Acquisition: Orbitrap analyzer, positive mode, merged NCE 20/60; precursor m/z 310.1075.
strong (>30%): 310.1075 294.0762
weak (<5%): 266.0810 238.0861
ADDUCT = [M+H]+
NEUTRAL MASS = 309.1001
CANDIDATE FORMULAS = C8H19ClF3N5S (+0.1 ppm), C18H15NO4 (+0.4 ppm), C8H13F2N7O4 (+1.7 ppm), C11H15N7O2S (-1.8 ppm); 23 CHNOPSFCl formulas within 5 ppm
FORMULA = C18H15NO4
FRAGMENTS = 294.0762 C17H12NO4+, 266.0810 C16H12NO3+
GROUPS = ester, amide, methoxy, benzene ring, furan
SMILES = COC(=O)c1ccccc1NC(=O)c1oc2ccccc2c1C
